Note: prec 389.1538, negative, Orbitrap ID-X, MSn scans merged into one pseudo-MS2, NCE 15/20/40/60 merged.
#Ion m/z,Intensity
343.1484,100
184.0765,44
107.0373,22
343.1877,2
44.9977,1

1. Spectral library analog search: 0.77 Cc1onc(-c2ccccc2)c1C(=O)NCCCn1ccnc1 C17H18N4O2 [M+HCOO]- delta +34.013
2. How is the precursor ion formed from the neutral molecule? [M+HCOO]-
3. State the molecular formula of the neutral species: C19H24N2O2S
4. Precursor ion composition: C20H25N2O4S-
5. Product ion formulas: 343.1484 C19H23N2O2S-, 184.0765 C12H10NO-, 107.0373 C6H5NO-
6. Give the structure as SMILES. c1(Oc2ccc(NC(=S)NCCCOC(C)C)cc2)ccccc1
